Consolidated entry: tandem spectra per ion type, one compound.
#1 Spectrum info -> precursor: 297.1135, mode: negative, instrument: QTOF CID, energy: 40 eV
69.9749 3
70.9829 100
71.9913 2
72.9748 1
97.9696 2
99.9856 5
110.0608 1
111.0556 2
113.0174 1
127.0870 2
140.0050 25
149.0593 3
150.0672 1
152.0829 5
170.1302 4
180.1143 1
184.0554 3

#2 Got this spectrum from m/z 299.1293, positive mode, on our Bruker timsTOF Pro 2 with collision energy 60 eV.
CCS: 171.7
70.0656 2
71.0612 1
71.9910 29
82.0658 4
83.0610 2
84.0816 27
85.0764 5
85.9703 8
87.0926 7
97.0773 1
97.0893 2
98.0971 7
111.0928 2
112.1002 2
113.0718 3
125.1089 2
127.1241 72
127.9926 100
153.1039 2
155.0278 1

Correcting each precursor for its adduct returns 298.1208 from 297.1135 as [M-H]-, 298.1220 from 299.1293 as [M+H]+.
Elemental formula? C11H18N6O2S
Main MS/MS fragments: from the [M-H]- precursor, 170.1302 C8H16N3O-; 152.0829 C7H10N3O-
Tentative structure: CC(C)(C(N)=O)N1CCN(C(=O)Nc2cnns2)CC1
Record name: 4-(1-carbamoyl-1-methylethyl)-N-(1,2,3-thiadiazol-5-yl)piperazine-1-carboxamide
